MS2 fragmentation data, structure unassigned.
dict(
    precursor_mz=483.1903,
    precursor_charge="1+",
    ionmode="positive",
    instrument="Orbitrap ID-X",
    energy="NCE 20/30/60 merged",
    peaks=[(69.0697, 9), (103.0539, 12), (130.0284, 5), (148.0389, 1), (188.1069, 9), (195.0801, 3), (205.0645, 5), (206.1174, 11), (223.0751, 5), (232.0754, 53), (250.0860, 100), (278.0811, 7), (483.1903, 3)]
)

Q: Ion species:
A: [M+H]+
Q: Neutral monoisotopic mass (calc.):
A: 482.1842
Q: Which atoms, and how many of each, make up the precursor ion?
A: C29H27N2O5+
Q: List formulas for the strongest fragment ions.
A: 278.0811 C17H12NO3+; 250.0860 C16H12NO2+; 232.0754 C16H10NO+; 206.1174 C12H16NO2+; 188.1069 C12H14NO+; 130.0284 C8H4NO+; 103.0539 C8H7+; 69.0697 C5H9+
Q: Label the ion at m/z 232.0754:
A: C16H10NO+
Q: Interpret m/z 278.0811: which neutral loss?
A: C12H15NO2
Q: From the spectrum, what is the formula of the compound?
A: C29H26N2O5
Q: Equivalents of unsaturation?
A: 18
Q: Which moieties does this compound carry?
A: ester, lactam, imide, benzene ring
Q: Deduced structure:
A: CC1(C)CN(c2ccccc2)C(=O)C1OC(=O)C(Cc1ccccc1)N1C(=O)c2ccccc2C1=O
